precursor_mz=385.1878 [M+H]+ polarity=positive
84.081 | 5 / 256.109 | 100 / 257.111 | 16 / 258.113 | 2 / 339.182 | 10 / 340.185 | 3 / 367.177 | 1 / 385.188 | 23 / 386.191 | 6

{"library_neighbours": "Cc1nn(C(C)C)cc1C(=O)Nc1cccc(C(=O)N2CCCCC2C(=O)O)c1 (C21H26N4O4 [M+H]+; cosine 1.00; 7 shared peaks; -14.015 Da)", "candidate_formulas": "C20H24N4O4 (+2.0 ppm), C12H28N6O6S (+3.7 ppm), C17H25F5N2O2 (-8.1 ppm), C12H25FN6O7 (+9.5 ppm); 85 CHNOPSFCl formulas within 10 ppm", "formula": "C20H24N4O4", "precursor_ion": "C20H25N4O4+", "fragments": "339.182 C19H23N4O2+, 256.109 C14H14N3O2+, 84.081 C5H10N+", "diagnostic_ions": "84.081 = tetrahydropyridinium (piperidine type)", "smiles": "Cc1nn(C)c(C)c1C(=O)Nc1cccc(C(=O)N2CCCCC2C(=O)O)c1", "instrument": "Bruker timsTOF Pro 2", "collision_energy": "20 eV", "ccs": "186.4"}
